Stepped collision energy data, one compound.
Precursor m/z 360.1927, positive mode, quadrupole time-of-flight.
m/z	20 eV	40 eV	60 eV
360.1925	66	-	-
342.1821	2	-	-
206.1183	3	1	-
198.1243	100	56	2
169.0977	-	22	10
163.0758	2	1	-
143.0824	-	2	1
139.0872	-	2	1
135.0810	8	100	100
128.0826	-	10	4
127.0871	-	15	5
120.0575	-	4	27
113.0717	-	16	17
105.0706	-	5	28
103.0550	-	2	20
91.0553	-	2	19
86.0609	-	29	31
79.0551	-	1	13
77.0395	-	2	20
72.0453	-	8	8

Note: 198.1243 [C9H16N3O2+] is the top peak at low CE, replaced by 135.0810 [C9H11O+] once the energy is high.
1. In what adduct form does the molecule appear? [M+H]+
2. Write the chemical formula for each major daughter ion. 198.1243 C9H16N3O2+; 169.0977 C8H13N2O2+; 135.0810 C9H11O+; 128.0826 C5H10N3O+; 127.0871 C6H11N2O+; 120.0575 C6H6N3+; 113.0717 C5H9N2O+; 105.0706 C8H9+
3. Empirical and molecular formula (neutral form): C19H25N3O4
4. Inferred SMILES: COc1cc(CC(=O)N2CCOC(c3nnc(C(C)C)o3)C2)ccc1C
5. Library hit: 2-(3-methoxy-4-methylphenyl)-1-{2-[5-(propan-2-yl)-1,3,4-oxadiazol-2-yl]morpholin-4-yl}ethan-1-one
